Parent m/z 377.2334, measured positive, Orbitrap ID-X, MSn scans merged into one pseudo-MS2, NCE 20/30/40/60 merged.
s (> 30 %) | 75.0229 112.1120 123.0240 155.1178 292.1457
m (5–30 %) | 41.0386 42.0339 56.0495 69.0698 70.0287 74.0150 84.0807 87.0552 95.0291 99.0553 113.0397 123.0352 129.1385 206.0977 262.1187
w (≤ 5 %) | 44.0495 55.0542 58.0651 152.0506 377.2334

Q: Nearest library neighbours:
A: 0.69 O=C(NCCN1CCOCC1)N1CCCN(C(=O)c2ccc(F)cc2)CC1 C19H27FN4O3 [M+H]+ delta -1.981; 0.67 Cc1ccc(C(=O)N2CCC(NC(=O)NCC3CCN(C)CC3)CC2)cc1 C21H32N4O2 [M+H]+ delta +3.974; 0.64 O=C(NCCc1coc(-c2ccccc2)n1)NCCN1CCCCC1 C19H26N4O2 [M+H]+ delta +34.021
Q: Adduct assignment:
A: [M+H]+
Q: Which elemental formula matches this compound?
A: C20H29FN4O2
Q: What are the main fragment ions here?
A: 155.1178 C8H15N2O+, 123.0240 C7H4FO+, 112.1120 C7H14N+
Q: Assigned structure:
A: O=C(NCCN1CCCCC1)NC1CCN(C(=O)c2ccccc2F)CC1
